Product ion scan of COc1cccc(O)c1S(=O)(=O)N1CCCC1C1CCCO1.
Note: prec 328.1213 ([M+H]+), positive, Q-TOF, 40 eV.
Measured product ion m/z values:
|mass/charge|Abund|
|:-:|:-:|
|70.0658|134|
|79.0549|141|
|82.0660|67|
|83.0735|49|
|91.0548|50|
|93.0337|113|
|95.0496|50|
|95.0861|69|
|96.0812|295|
|97.0651|66|
|122.0970|65|
|123.0445|66|
|124.1125|649|
|125.0965|87|
|139.0389|111|
|140.1081|75|
|142.1232|999|
|150.0227|100|
|156.9959|45|
|187.0066|86|
